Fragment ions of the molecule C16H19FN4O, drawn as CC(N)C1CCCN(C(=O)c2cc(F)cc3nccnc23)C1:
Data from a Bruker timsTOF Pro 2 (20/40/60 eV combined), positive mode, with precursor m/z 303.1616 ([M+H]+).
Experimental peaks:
175.032:100 303.162:72 147.036:59 286.136:25 120.025:19 274.136:6 100.019:4 285.151:2 127.029:2 112.113:2
CCS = 168.4
